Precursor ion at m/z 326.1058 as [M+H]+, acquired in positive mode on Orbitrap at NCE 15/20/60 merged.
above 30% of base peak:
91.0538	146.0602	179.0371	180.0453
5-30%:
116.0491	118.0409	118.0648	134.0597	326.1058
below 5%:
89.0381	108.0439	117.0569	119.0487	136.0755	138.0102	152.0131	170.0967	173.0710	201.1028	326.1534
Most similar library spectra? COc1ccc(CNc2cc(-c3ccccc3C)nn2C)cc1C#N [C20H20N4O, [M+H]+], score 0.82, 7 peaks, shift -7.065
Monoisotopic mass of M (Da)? 325.0982
Which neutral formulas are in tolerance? C18H16ClN3O (+1.0 ppm), C13H21F2NO2S2 (+1.1 ppm), C17H16N3O2P (+1.6 ppm), C10H19F4NO4S (+4.4 ppm), C8H17ClFN9S (-4.6 ppm); 28 CHNOPSFCl formulas within 5 ppm
Candidate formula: C18H16ClN3O
Assigned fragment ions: 179.0371 C9H8ClN2+, 146.0602 C9H8NO+, 91.0538 C7H7+
List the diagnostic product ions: 91.0538 = benzyl/tropylium
Q: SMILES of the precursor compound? COc1ccccc1C(C#N)N1CCC(c2ccc(Cl)cc2)=N1
